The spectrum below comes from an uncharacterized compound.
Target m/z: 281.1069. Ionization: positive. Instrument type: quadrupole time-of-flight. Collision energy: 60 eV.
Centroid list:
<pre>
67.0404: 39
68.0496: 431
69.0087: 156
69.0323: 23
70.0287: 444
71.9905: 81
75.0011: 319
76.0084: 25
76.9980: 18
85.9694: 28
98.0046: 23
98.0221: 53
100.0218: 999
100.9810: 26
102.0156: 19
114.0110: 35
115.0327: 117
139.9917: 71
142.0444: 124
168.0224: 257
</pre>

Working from [M+H]+: M = 281.1069 - 1.0073 = 280.0996 Da.
Within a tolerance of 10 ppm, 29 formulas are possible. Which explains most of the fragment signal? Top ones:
C12H16N4O2S +0.8 ppm, 99%
C10H18FN2O4P +2.9 ppm, 96%
C9H17FN4O3S -3.3 ppm, 90%
C10H21N2O3PS -5.1 ppm, 92%
C10H15F3N4S +9.5 ppm, 93%
Preferred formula C12H16N4O2S -- +0.8 ppm, RDBE 7, strongest fragment support.
Diagnostic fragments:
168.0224 C6H6N3OS+, loss of C6H11NO
142.0444 C5H8N3S+, loss of C7H9NO2
70.0287 C3H4NO+, loss of C9H13N3OS
69.0087 C2HN2O+, loss of C10H16N2OS
68.0496 C4H6N+, loss of C8H11N3O2S
So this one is rac-(1R,6R)-N-(3-cyclopropyl-1,2,4-thiadiazol-5-yl)-6-hydroxy-3-azabicyclo[4.1.0]heptane-3-carboxamide, C12H16N4O2S, with SMILES s1nc(C2CC2)nc1NC(=O)N1CCC2(O)CC2C1.
Exact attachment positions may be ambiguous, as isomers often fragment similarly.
